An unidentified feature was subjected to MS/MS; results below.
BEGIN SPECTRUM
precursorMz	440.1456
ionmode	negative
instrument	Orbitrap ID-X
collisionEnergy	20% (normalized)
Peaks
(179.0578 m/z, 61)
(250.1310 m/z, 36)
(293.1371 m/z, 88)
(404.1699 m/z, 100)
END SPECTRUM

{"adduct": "[M+Cl]-", "neutral_losses": "ClH (hydrogen chloride) to 404.1699", "formula": "C17H23N7O5", "name": "Taltirelin", "smiles": "CN1C(=O)CC(C(=O)NC(Cc2cnc[nH]2)C(=O)N2CCCC2C(N)=O)NC1=O"}
